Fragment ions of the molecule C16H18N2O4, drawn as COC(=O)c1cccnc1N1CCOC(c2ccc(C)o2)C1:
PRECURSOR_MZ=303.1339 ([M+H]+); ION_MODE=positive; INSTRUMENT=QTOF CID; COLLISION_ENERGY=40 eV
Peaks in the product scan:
258.100 8 C14H14N2O3+
227.082 6 C13H11N2O2+
215.082 8 C12H11N2O2+
211.051 6 C12H7N2O2+
209.071 10 C13H9N2O+
207.077 6 C10H11N2O3+
198.079 28 C12H10N2O+
197.071 8 C12H9N2O+
185.071 10 C11H9N2O+
183.056 42
171.068 5
169.077 7 C11H9N2+
147.056 100 C8H7N2O+
119.061 10 C7H7N2+
106.029 11 C6H4NO+
78.034 10 C5H4N+
Collision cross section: 165.8
